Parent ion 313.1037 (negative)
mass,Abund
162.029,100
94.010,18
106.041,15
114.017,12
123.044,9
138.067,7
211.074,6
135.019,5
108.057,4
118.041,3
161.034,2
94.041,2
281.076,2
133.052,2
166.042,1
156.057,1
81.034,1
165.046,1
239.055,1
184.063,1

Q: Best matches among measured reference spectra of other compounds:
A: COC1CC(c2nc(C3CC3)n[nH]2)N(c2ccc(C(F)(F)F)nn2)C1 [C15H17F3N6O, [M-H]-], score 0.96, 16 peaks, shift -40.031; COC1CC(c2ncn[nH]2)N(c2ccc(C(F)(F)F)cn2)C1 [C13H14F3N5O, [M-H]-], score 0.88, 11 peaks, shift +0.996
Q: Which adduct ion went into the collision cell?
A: [M-H]-
Q: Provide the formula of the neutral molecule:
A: C12H13F3N6O
Q: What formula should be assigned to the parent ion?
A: C12H12F3N6O-
Q: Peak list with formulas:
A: 211.074 C10H7N6-, 162.029 C5H3F3N3-, 138.067 C6H8N3O-, 108.057 C5H6N3-, 106.041 C5H4N3-
Q: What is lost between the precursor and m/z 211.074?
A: C2H5F3O
Q: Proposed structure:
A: c1(N2CC(OC)CC2c2ncn[nH]2)ccc(C(F)(F)F)nn1
Q: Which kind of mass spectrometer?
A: Bruker timsTOF Pro 2
Q: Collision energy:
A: 40 eV
Q: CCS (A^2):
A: 168.1
